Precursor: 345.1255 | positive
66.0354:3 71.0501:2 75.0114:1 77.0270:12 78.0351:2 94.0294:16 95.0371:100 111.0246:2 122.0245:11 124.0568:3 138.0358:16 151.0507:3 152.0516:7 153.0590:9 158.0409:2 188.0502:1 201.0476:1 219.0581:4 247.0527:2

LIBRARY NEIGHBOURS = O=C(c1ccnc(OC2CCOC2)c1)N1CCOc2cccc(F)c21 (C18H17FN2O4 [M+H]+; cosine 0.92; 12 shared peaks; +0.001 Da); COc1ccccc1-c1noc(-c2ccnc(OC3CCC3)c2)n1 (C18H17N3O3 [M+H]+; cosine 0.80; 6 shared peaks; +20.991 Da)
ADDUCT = [M+H]+
NEUTRAL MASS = 344.1172
CANDIDATE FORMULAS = C18H17FN2O4 (+2.9 ppm), C10H22ClFN6O2S (-4.4 ppm), C12H26FN2O2PS2 (+7.2 ppm); 83 CHNOPSFCl formulas within 10 ppm
FORMULA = C18H17FN2O4
RDBE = 11
GROUPS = amide, benzene ring, pyridine, aryl fluoride
SMILES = O=C(c1ccnc(OC2CCOC2)c1)N1CCOc2ccc(F)cc21
INSTRUMENT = Bruker timsTOF Pro 2
COLLISION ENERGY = 60 eV
CCS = 177.0
